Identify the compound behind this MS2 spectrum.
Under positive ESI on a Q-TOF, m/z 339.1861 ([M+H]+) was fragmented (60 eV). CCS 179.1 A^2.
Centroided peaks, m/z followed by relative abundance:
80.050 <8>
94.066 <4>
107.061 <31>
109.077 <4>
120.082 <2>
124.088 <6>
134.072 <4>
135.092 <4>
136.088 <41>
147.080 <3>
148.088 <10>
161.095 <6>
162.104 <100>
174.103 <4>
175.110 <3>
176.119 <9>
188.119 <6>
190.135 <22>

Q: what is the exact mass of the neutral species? 338.1776
Elemental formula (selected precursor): C16H27N4O2S+
List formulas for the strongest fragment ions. 162.104 C9H12N3+, 136.088 C7H10N3+, 107.061 C6H7N2+
Formula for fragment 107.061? C6H7N2+
Precursor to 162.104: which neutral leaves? C7H15NO2S
Give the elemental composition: C16H26N4O2S
What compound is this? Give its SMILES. Cc1cnc(N2CCCC(S(=O)(=O)NC3CCCC3)C2)nc1C
